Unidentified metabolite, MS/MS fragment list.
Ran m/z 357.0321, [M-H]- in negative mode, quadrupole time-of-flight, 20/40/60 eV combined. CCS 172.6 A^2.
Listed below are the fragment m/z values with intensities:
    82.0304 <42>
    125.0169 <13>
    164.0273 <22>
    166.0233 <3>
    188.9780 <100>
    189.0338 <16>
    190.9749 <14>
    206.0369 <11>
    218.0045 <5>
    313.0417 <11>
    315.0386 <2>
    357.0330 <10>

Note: [M-H]- assumed; M = 357.0321 + 1.0073 = 358.0394 Da.
Candidates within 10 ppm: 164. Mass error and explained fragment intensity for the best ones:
C14H15ClN2O5S +1.0 ppm, 99%
C13H15N2O6PS +1.5 ppm, 99%
C15H10F4N2O2S -1.5 ppm, 99%
C10H16FN2O7PS -1.7 ppm, 99%
The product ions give C14H15ClN2O5S and C13H15N2O6PS the same support; formula: C14H15ClN2O5S (+1.0 ppm, RDBE 8).
What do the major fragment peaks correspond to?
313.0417 C13H14ClN2O3S-, loss of carbon dioxide (CO2)
218.0045 C8H9ClNO2S-, loss of C6H5NO3
189.0338 C6H9N2O3S-, loss of C8H5ClO2
188.9780 C7H6ClO2S-, loss of C7H8N2O3
125.0169 C7H6Cl-, loss of C7H8N2O5S
82.0304 C4H4NO-, loss of C10H10ClNO4S
Give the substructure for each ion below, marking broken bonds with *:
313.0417 *c1cc(Cl)cc(S(=O)(=O)N(C)Cc2cc(C)on2)c1C
218.0045 *c1cc(Cl)cc(S(=O)(=O)N(*)C)c1C
189.0338 *S(=O)(=O)N(C)Cc1cc(C)on1
188.9780 *c1cc(Cl)cc(S(*)(=O)=O)c1C
So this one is 5-chloro-2-methyl-3-{methyl[(5-methyl-1,2-oxazol-3-yl)methyl]sulfamoyl}benzoic acid, C14H15ClN2O5S, with SMILES Cc1cc(CN(C)S(=O)(=O)c2cc(Cl)cc(C(=O)O)c2C)no1.
